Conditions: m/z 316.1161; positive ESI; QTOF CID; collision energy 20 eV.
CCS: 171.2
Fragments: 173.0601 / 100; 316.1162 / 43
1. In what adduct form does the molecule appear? [M+H]+
2. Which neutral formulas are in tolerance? C12H17F4NO4 (-1.7 ppm), C15H16F3NO3 (+1.9 ppm), C12H23ClFNO3S (+5.4 ppm), C8H22ClN7S2 (+6.9 ppm); 49 CHNOPSFCl formulas within 10 ppm
3. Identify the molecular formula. C15H16F3NO3
4. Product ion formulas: 173.0601 C11H9O2+
5. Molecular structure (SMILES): C(CNC(=O)c1cc2cc(C)c(C)cc2o1)C(O)C(F)(F)F
